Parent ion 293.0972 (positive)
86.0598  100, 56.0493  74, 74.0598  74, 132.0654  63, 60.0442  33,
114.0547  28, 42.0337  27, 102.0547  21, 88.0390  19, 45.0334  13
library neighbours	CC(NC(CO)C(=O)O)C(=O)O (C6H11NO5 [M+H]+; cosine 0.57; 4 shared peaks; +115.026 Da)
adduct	[M+H]+
formula	C10H16N2O8
fragments	132.0654 C5H10NO3+; 114.0547 C5H8NO2+; 102.0547 C4H8NO2+; 86.0598 C4H8NO+; 74.0598 C3H8NO+; 60.0442 C2H6NO+; 56.0493 C3H6N+; 42.0337 C2H4N+
class	Tetracarboxylic acids and derivatives
np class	Amino acids and Peptides > Small peptides > Aminoacids
smiles	O=C(O)CN(CCN(CC(=O)O)CC(=O)O)CC(=O)O
name	EDTA
reported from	Perilla frutescens, Microcystis aeruginosa
instrument	Orbitrap ID-X
collision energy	NCE 60%
